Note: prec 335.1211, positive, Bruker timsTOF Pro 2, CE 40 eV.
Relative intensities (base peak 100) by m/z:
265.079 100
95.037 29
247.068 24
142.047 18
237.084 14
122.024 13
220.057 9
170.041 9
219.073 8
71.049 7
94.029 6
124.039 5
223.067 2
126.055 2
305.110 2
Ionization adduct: [M+H]+
State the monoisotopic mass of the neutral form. 334.1129
Which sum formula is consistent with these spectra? C17H16F2N2O3
Rings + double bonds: 10
Assigned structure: CN(C(=O)c1ccnc(OC2CCOC2)c1)c1ccc(F)c(F)c1
Putative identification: N-(3,4-difluorophenyl)-N-methyl-2-(oxolan-3-yloxy)pyridine-4-carboxamide
